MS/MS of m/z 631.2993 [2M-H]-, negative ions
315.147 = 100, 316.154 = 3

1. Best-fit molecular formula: C16H20N4O3
2. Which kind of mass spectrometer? Bruker timsTOF Pro 2
3. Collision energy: 20 eV
4. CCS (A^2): 260.7
